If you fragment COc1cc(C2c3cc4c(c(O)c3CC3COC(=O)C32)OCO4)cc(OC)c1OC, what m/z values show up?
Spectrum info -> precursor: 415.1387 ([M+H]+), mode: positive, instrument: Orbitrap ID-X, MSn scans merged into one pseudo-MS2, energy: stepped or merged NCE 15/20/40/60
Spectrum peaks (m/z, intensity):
strong (>30%): 115.0543 [C9H7+] 131.0492 [C9H7O+] 145.0649 [C10H9O+] 173.0600 [C11H9O2+] 189.0549 [C11H9O3+] 203.0705 [C12H11O3+] 247.0604 [C13H11O5+]
medium (5-30%): 91.0542 [C7H7+] 103.0542 [C8H7+] 105.0699 [C8H9+] 117.0699 127.0543 143.0493 [C10H7O+] 159.0442 [C10H7O2+] 171.0443 [C11H7O2+] 201.0549 [C12H9O3+] 229.0500 [C13H9O4+]
weak (<5%): 65.0386 [C5H5+] 68.9971 [C3HO2+]
